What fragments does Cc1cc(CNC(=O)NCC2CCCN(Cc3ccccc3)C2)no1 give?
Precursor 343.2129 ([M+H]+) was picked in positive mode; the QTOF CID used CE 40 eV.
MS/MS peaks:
Dominant (over 30%): 91.054
Intermediate (5 to 30%): 231.150, 113.071, 188.144, 205.170, 139.087
Minor (up to 5%): 96.081, 96.045, 134.097
Collision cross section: 178.7
